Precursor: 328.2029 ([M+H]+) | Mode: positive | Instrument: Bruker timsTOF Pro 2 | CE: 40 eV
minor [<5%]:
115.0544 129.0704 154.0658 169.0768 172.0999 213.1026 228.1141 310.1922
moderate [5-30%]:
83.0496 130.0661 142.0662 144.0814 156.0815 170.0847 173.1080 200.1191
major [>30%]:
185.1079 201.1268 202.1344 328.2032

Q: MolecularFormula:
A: C19H25N3O2
Q: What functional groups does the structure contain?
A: amide; aniline nitrogen; benzene ring; pyridine
Q: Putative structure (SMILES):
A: CN(C)c1cc(CNC(=O)CC2CCOCC2)c2ccccc2n1
